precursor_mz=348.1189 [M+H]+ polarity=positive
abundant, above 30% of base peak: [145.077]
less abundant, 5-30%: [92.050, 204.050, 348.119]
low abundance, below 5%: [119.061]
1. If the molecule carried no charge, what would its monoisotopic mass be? 347.1106
2. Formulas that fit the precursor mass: C15H12F3N7 (+2.9 ppm), C17H18FN3O2S (+3.6 ppm), C15H22ClNO6 (-5.6 ppm), C15H18N5O3P (-8.9 ppm); 77 CHNOPSFCl formulas within 10 ppm
3. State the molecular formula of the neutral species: C15H12F3N7
4. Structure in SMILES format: CC(Nc1cc(C(F)(F)F)nc2ncnn12)c1nc2ccccc2[nH]1
5. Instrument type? Bruker timsTOF Pro 2
6. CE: 20/40/60 eV combined
7. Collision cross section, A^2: 181.0
